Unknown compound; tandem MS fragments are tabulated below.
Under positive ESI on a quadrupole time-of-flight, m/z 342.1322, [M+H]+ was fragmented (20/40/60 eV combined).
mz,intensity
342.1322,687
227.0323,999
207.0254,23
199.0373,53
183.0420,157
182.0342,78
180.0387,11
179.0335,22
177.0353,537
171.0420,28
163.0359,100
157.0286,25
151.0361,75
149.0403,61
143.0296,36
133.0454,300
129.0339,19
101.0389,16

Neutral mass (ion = [M+H]+): 342.1322 - 1.0073 = 341.1249 Da.
Of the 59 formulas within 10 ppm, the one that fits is C17H18F3NO3 (+3.1 ppm, RDBE 8).
The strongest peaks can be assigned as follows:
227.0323 C11H6F3O2+, loss of C6H13NO
199.0373 C10H6F3O+, loss of C7H13NO2
183.0420 C10H6F3+, loss of C7H13NO3
182.0342 C10H5F3+, loss of C7H14NO3
163.0359 C10H5F2+, loss of C7H14FNO3
Matched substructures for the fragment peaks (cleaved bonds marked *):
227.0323 *C(=O)C1=Cc2ccccc2OC1C(F)(F)F
199.0373 *C1=Cc2ccccc2OC1C(F)(F)F
The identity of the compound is O=C(NCC1CCCOC1)C1=Cc2ccccc2OC1C(F)(F)F, formula C17H18F3NO3.
